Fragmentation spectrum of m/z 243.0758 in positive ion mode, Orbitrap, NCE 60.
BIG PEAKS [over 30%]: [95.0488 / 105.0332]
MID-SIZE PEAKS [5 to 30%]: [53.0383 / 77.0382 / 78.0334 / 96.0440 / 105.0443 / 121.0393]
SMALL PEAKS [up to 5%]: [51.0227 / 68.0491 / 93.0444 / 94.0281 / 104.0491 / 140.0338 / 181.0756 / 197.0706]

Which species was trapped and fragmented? [M+H]+. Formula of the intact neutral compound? C13H10N2O3. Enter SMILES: O=C(O)c1ccncc1NC(=O)c1ccccc1.
